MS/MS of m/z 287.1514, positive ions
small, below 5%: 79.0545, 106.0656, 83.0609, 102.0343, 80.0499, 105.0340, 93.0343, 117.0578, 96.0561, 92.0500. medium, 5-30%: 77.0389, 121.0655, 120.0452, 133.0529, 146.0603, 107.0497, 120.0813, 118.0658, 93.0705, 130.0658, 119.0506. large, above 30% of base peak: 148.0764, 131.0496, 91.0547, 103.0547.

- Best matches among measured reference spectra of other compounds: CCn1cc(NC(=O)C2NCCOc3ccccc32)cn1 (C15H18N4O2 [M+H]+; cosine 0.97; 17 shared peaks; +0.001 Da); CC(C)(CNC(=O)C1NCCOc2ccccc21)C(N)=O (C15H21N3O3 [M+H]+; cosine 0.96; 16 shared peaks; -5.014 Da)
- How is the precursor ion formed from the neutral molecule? [M+H]+
- Neutral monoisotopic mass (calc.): 286.1430
- Candidate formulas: C10H21F3N4S (+0.8 ppm), C7H20ClFN8O (+3.0 ppm), C15H18N4O2 (+4.0 ppm), C7H23ClN8S (-4.8 ppm), C8H15FN10O (+9.4 ppm); 23 CHNOPSFCl formulas within 10 ppm
- Best-fit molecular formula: C15H18N4O2
- Groups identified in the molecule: amide, secondary amine, benzene ring, pyrazole
- SMILES: CN(C(=O)C1NCCOc2ccccc21)c1cnn(C)c1
- Instrument: Bruker timsTOF Pro 2
- Which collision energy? 60 eV
